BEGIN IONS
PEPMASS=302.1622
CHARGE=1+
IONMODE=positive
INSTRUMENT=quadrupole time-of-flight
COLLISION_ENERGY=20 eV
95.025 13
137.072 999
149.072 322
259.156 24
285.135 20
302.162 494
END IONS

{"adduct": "[M+H]+", "formula": "C15H19N5O2", "smiles": "O=C(NCc1cc2n(n1)CCCO2)c1cnn(C2CCC2)c1", "name": "1-cyclobutyl-N-({5H,6H,7H-pyrazolo[3,2-b][1,3]oxazin-2-yl}methyl)-1H-pyrazole-4-carboxamide"}
